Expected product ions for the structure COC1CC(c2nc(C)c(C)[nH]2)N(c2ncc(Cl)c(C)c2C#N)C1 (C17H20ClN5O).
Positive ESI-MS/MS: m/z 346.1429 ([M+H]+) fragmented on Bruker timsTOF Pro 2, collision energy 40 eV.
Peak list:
dominant: 147.092
intermediate: 224.059,218.048,209.036,192.033,181.039,179.037,135.092,123.092,97.077
minor: 180.034
